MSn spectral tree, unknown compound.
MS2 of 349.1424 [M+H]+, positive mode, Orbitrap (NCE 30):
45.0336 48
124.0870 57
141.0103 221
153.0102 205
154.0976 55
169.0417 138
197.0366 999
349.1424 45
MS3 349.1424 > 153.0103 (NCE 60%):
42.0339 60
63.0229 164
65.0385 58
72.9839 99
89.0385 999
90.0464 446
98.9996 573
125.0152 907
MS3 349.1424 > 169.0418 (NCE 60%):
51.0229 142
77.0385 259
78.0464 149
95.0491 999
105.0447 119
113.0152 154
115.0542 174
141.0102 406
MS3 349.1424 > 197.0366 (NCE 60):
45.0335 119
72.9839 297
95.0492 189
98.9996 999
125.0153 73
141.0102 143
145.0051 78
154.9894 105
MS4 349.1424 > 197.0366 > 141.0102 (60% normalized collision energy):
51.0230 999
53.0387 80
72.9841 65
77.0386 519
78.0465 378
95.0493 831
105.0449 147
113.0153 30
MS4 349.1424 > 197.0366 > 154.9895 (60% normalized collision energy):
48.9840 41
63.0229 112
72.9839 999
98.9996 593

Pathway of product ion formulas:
C17H22ClN4O2+ -(C9H16N4O)-> C8H6ClO+
C17H22ClN4O2+ -(C8H12N4O)-> C9H10ClO+
C17H22ClN4O2+ -(C7H12N4)-> C10H10ClO2+ -(C3H4O)-> C7H6ClO+
C17H22ClN4O2+ -(C7H12N4)-> C10H10ClO2+ -(C3H6)-> C7H4ClO2+
- State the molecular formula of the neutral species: C17H21ClN4O2
- Best-matching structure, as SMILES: C1C(n2nc(C)nc2C)CN1C(=O)c1cc(Cl)ccc1OCCC
